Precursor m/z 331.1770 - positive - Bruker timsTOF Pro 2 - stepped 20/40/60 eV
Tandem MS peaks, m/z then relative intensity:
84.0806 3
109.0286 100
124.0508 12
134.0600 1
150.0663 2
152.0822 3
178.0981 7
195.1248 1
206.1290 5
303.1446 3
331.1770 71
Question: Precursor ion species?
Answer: [M+H]+
Question: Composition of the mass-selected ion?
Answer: C17H23N4O3+
Question: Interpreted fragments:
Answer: 178.0981 C9H12N3O+, 124.0508 C5H6N3O+, 109.0286 C6H5O2+
Question: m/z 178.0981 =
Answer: C9H12N3O+
Question: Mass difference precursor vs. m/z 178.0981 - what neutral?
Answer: C8H11NO2
Question: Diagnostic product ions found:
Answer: 84.0806 = tetrahydropyridinium (piperidine type)
Question: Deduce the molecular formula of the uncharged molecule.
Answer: C17H22N4O3
Question: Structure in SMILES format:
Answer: CCOc1cc(N2CCC(NC(=O)c3ccoc3C)CC2)ncn1
